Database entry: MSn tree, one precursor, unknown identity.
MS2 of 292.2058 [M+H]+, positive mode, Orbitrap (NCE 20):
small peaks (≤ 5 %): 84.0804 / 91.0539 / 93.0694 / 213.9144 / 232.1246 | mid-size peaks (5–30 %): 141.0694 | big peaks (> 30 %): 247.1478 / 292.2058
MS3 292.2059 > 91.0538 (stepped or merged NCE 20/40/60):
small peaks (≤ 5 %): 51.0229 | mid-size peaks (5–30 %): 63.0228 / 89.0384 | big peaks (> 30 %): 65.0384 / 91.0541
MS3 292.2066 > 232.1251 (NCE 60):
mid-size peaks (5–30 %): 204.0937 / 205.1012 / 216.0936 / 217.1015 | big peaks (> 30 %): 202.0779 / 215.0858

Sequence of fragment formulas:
C21H26N+ -(C3H10N)-> C18H16+
What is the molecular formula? C21H25N
Chemical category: Benzenoids > Anthracenes
Any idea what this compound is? Melitracen
Propose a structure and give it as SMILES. CN(C)CCC=C1c2ccccc2C(C)(C)c2ccccc21
